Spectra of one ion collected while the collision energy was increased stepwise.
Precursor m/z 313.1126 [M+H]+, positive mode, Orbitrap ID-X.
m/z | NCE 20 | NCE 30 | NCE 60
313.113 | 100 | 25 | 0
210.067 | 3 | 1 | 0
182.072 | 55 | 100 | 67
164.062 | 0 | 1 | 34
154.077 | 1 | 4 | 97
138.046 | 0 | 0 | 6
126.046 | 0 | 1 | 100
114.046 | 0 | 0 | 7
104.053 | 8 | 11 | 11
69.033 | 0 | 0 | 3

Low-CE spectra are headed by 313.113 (C13H18FN4O2S+); high-CE spectra are headed by 126.046 (C5H5FN3+).
1. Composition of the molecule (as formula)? C13H17FN4O2S
2. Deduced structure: O=C(C1CN(c2ncc(F)cn2)CCO1)N1CCSCC1
